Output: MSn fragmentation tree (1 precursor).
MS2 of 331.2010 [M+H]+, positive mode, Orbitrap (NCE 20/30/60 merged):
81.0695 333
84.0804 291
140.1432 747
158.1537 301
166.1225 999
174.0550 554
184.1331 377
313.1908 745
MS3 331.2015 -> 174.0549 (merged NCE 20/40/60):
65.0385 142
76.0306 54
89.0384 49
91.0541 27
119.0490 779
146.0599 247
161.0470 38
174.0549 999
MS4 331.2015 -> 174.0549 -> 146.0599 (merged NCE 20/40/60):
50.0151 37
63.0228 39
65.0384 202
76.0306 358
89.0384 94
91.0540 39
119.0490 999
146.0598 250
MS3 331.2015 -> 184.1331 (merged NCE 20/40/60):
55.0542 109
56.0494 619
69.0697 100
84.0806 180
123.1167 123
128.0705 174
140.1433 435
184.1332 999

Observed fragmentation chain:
C19H27N2O3+ -(C9H19NO)-> C10H8NO2+ -(CO)-> C9H8NO+
C19H27N2O3+ -(C9H9NO)-> C10H18NO2+
Formula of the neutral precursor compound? C19H26N2O3. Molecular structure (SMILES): COc1ccc2[nH]c(C(=O)N3CCC(CC(C)(C)O)CC3)cc2c1.
